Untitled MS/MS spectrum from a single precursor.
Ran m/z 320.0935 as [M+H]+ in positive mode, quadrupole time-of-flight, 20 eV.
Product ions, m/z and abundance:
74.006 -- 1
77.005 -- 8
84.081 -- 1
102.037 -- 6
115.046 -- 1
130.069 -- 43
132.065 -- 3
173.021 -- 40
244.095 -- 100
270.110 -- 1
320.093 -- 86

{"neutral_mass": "319.0854", "precursor_ion": "C14H17F3NO2S+", "fragments": "244.095 C12H13F3NO+; 173.021 C8H4F3O+; 130.069 C6H12NS+; 102.037 C4H8NS+; 77.005 C2H5OS+", "formula": "C14H16F3NO2S", "rdbe": "6", "groups": "amide, benzene ring, trifluoromethyl", "smiles": "CC1(C)CN(C(=O)c2cccc(C(F)(F)F)c2)CCS1=O", "name": "2,2-dimethyl-4-[3-(trifluoromethyl)benzoyl]-1lambda4-thiomorpholin-1-one"}
